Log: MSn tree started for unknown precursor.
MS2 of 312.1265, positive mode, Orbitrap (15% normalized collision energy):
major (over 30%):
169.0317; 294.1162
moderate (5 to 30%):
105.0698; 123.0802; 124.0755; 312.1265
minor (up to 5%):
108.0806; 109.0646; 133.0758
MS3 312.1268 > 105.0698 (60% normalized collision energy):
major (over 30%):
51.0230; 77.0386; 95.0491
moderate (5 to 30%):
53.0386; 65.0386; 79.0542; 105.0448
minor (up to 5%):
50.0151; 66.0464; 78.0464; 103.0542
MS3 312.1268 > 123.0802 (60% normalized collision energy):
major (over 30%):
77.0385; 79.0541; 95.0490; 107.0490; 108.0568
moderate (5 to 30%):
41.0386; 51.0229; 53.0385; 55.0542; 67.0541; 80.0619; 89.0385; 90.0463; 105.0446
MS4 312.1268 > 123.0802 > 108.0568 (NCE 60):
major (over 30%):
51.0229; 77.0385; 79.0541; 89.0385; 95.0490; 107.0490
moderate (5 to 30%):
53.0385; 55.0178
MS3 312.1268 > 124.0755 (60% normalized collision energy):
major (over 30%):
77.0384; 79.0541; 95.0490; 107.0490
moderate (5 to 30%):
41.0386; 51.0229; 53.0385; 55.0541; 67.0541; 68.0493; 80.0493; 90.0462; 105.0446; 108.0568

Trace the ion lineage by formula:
C15H22NO4S+ -(C7H13NO4S)-> C8H9+
C15H22NO4S+ -(C8H12O3S)-> C7H10NO+
- Determine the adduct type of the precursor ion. [M+H]+
- Best-fit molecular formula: C15H21NO4S
- What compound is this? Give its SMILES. Cc1ccc(C)c(S(=O)(=O)N2CCCC2CCC(=O)O)c1
